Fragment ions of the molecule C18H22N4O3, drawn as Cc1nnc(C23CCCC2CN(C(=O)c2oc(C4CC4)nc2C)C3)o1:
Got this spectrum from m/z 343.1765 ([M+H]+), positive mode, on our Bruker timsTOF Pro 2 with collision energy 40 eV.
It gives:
122.0608	100	C7H8NO+
150.0563	57	C8H8NO2+
94.0658	50	C6H8N+
220.1091	47	C11H14N3O2+
178.0990	35	C9H12N3O+
192.1141	33	C10H14N3O+
177.1032	31	C10H13N2O+
93.0704	24	C7H9+
100.0512	16
163.0874	16	C9H11N2O+
110.0971	13	C7H12N+
149.0718	12	C8H9N2O+
164.0950	12	C9H12N2O+
85.0402	11	C3H5N2O+
83.0247	10	C3H3N2O+
191.0827	9	C10H11N2O2+
CCS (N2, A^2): 182.7
